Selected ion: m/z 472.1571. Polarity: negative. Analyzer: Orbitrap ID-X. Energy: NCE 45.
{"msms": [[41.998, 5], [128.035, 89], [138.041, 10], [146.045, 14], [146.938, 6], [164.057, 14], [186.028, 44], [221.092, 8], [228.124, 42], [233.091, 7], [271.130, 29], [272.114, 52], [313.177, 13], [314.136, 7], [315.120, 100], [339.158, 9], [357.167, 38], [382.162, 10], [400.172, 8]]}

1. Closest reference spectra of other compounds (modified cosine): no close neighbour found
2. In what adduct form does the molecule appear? [M-H]-
3. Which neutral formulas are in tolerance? C12H30ClF2N7O6S (+1.9 ppm), C31H24ClN3 (-3.2 ppm), C20H23N7O7 (-3.2 ppm), C28H27NO4S (-3.6 ppm); 127 CHNOPSFCl formulas within 5 ppm
4. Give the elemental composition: C20H23N7O7
5. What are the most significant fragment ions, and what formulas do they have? 400.172 C18H22N7O4-; 382.162 C18H20N7O3-; 357.167 C17H21N6O3-; 339.158 C17H19N6O2-; 314.136 C14H16N7O2-; 221.092 C11H13N2O3-; 146.045 C5H8NO4-; 128.035 C5H6NO3-
6. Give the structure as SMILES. Nc1nc(=O)c2c([nH]1)NCC(CNc1ccc(C(=O)NC(CCC(=O)O)C(=O)O)cc1)N2C=O
7. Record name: Calcium levofolinate
8. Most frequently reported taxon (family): Hominidae
